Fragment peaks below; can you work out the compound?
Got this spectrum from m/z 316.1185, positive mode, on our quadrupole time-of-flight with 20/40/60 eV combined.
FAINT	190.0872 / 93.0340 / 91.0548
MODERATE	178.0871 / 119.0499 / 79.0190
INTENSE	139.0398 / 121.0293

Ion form [M+H]+; neutral M computed as 316.1185 - 1.0073 = 315.1112.
There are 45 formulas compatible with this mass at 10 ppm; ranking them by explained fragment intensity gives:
C10H17N7O3S -0.4 ppm, 100%
C17H17NO5 +1.7 ppm, 100%
C14H18FNO6 -1.9 ppm, 100%
C10H15ClFN9 -3.4 ppm, 100%
Candidate C17H17NO5 preferred (+1.7 ppm, RDBE 10); candidates such as C10H17N7O3S achieve the same coverage only with more heteroatom kinds.
Assign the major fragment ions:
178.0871 C10H12NO2+, loss of C7H6O3
139.0398 C7H7O3+, loss of C10H11NO2
121.0293 C7H5O2+, loss of C10H13NO3
119.0499 C8H7O+, loss of C9H11NO4
93.0340 C6H5O+, loss of C11H13NO4
91.0548 C7H7+, loss of C10H11NO5; benzyl/tropylium
79.0190 C5H3O+, loss of C12H15NO4
Fragment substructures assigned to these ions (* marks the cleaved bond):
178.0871 *N(C)C(=O)C1Cc2ccccc2O1
139.0398 *Cc1cc(C(=O)O)c(C)o1
121.0293 *Cc1cc(C(*)=O)c(C)o1
119.0499 *C1Cc2ccccc2O1
The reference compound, Cc1oc(CN(C)C(=O)C2Cc3ccccc3O2)cc1C(=O)O, has the formula C17H17NO5.
